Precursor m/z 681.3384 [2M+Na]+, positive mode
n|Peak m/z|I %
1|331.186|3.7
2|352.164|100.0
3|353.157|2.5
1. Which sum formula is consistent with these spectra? C18H23N3O3
2. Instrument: Bruker timsTOF Pro 2
3. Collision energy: stepped 20/40/60 eV
4. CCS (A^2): 242.9
